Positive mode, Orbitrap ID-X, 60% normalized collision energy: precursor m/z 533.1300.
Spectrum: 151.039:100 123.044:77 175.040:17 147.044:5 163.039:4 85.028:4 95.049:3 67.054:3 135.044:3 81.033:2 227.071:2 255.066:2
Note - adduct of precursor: [M+H]+. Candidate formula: C25H24O13. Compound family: Furanoisoflavonoids. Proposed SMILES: O=C(O)CC(=O)OCC1OC(Oc2ccc3c(c2)OCC2c4cc5c(cc4OC32)OCO5)C(O)C(O)C1O.
